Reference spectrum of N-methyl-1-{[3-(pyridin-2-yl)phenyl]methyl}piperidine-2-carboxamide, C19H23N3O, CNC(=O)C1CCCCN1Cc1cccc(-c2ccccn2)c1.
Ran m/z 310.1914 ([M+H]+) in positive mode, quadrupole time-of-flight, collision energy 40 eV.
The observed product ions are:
167.074 140
168.081 999
251.155 81
